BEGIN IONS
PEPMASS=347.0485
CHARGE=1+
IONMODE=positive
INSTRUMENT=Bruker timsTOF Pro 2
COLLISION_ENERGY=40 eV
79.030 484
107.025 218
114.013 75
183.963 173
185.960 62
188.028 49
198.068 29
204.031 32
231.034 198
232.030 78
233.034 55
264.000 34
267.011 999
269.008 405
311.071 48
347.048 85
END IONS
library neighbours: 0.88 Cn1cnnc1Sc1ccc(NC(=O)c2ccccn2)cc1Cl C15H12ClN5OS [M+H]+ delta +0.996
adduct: [M+H]+
formula: C14H11ClN6OS
fragments: 267.011 C10H8ClN4OS+, 188.028 C9H6N3S+, 183.963 C7H3ClNOS+, 114.013 C3H4N3S+, 79.030 C4H3N2+
smiles: Cn1cnnc1Sc1ccc(NC(=O)c2cnccn2)cc1Cl
name: N-{3-chloro-4-[(4-methyl-4H-1,2,4-triazol-3-yl)sulfanyl]phenyl}pyrazine-2-carboxamide
